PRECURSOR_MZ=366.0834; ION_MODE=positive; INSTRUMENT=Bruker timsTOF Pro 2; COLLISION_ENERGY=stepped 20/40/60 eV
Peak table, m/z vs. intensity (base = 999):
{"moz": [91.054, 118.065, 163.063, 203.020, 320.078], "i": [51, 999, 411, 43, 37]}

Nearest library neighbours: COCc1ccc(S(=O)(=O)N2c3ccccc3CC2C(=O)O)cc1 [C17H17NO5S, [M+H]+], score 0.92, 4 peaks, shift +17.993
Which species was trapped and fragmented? [M+H]+
Enter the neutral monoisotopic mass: 365.0756
Provide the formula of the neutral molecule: C17H19NO4S2
Which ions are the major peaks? 320.078 C16H18NO2S2+, 203.020 C8H11O2S2+, 118.065 C8H8N+, 91.054 C7H7+
Substructure-indicative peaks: 91.054 = benzyl/tropylium
Write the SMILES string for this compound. CC(C)(C)c1ccc(S(=O)(=O)N2c3ccccc3CC2C(=O)O)s1
